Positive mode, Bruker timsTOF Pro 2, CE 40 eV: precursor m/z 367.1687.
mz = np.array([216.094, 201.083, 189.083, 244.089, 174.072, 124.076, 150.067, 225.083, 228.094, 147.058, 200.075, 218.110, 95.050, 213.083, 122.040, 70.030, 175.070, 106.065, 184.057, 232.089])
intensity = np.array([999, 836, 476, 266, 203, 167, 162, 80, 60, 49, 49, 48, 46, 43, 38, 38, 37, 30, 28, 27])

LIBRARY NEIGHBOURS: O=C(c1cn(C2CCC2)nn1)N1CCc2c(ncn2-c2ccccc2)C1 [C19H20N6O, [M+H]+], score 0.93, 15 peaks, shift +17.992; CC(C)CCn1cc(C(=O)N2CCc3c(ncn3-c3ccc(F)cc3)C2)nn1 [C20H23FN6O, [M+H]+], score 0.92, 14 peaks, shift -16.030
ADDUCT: [M+H]+
FORMULA: C19H19FN6O
GROUPS: amide; benzene ring; imidazole; aryl fluoride
SMILES: O=C(c1cn(C2CCC2)nn1)N1CCc2c(ncn2-c2ccc(F)cc2)C1
